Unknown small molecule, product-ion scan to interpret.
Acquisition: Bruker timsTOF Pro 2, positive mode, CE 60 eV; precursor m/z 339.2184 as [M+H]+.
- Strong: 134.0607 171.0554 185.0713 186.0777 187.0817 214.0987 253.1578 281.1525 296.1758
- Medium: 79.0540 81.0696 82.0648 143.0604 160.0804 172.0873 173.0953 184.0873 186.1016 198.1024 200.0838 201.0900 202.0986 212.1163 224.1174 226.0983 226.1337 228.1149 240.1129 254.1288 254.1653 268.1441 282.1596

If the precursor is [M+H]+, then M = 339.2184 - 1.0073 = 338.2111 Da.
26 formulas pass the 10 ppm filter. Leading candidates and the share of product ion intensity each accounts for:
C20H26N4O +1.4 ppm, 95%
C10H24F2N10O +2.5 ppm, 73%
C15H26F4N4 +5.2 ppm, 72%
On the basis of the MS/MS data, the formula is C20H26N4O (+1.4 ppm; 10 rings and double bonds).
The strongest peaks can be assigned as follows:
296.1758 C18H22N3O+, loss of C2H5N
281.1525 C17H19N3O+, loss of C3H8N
254.1653 C16H20N3+, loss of C4H7NO
214.0987 C12H12N3O+, loss of C8H15N
186.0777 C11H10N2O+, loss of C9H17N2
185.0713 C11H9N2O+, loss of C9H18N2
171.0554 C10H7N2O+, loss of C10H20N2
Parts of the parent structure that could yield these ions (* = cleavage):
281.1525 *C(*)C1CCN(c2ccnc(-c3ccc(OC)cc3)n2)CC1
186.0777 *c1ccnc(-c2ccc(OC)cc2)n1
185.0713 *c1ccnc(-c2ccc(OC)cc2)n1
171.0554 *Oc1ccc(-c2nccc(*)n2)cc1
This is 2-(4-methoxyphenyl)-4-[4-(pyrrolidin-3-yl)piperidin-1-yl]pyrimidine (C20H26N4O): COc1ccc(-c2nccc(N3CCC(C4CCNC4)CC3)n2)cc1
